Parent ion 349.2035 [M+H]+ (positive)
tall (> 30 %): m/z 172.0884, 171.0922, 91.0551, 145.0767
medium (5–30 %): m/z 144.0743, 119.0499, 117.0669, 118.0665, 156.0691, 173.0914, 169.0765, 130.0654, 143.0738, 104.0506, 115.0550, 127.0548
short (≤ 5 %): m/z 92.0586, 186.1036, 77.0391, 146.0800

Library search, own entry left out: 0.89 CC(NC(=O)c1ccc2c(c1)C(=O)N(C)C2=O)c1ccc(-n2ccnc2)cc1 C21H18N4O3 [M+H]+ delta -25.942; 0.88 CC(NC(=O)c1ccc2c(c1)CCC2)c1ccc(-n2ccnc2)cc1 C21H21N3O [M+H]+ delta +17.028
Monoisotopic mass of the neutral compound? 348.1950
Formula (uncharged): C21H24N4O
Annotate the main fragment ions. 172.0884 C10H10N3+; 171.0922 C11H11N2+; 145.0767 C9H9N2+; 119.0499 C8H7O+; 91.0551 C7H7+
Informative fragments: 91.0551 = benzyl/tropylium
Give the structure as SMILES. CC(NCc1cccc(C(=O)N(C)C)c1)c1ccc(-n2ccnc2)cc1
Instrument: Bruker timsTOF Pro 2
Energy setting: 60 eV
CCS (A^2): 183.3
